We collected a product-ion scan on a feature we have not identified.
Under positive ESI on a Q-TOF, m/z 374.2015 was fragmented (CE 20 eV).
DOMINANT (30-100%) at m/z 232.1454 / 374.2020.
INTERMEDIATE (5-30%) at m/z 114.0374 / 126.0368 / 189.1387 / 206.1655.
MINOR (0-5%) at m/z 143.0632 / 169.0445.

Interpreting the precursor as [M+H]+ gives M = 374.2015 - 1.0073, i.e. 373.1942 Da.
Mass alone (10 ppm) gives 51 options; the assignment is C19H27N5OS, error +1.6 ppm, RDBE 9.
Formulas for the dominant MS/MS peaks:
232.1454 C13H18N3O+, loss of C6H10N2S
206.1655 C12H20N3+, loss of C7H8N2OS
189.1387 C12H17N2+, loss of C7H11N3OS
169.0445 C7H9N2OS+, loss of C12H19N3
126.0368 C6H8NS+, loss of C13H20N4O
114.0374 C5H8NS+, loss of C14H20N4O
Structure: N(Cc1sc(C)nc1C)C(=O)NC1CCN(C(C)c2ccncc2)CC1 (C19H27N5OS).
